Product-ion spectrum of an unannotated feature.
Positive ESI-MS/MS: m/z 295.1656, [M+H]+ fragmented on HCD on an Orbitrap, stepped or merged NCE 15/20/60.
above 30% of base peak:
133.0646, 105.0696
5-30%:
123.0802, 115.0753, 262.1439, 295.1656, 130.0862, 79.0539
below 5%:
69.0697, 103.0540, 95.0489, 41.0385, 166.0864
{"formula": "C15H22N2O4", "class": "Benzoic acids and derivatives", "smiles": "Cc1cc(C)cc(C(=O)NOCCCCCC(=O)NO)c1"}
